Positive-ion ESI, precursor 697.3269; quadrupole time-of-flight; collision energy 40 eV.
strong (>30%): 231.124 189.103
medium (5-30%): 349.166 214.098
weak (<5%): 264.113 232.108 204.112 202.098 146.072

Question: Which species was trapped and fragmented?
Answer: [2M+H]+
Question: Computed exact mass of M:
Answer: 348.1586
Question: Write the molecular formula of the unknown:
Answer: C20H20N4O2
Question: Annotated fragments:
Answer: 349.166 C20H21N4O2+; 264.113 C16H14N3O+; 231.124 C12H15N4O+; 189.103 C11H13N2O+
Question: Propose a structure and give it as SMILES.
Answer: O=C(Nc1ccc(NCc2noc(Cc3ccccc3)n2)cc1)C1CC1
